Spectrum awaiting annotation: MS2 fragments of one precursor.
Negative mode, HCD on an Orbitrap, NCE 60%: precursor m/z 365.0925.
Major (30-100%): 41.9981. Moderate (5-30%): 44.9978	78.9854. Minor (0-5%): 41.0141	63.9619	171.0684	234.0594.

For [M+HCOO]- the neutral molecule weighs 365.0925 - 44.9982 = 320.0943.
Formula: C14H16N4O3S, 0.0 ppm, RDBE 9 (one of 37 candidates at 5 ppm).
Annotated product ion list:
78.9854 CH3O2S-, loss of C14H14N4O3
63.9619 O2S-, loss of C15H17N4O3
41.9981 CNO-, loss of C14H17N3O4S; cyanate
Rough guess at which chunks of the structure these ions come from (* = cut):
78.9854 *S(C)(=O)=O
Which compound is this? Eniporide, C14H16N4O3S, SMILES c1cccn1-c1cc(C)c(C(=O)N=C(N)N)cc1S(C)(=O)=O.
Into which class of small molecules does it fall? Substituted pyrroles
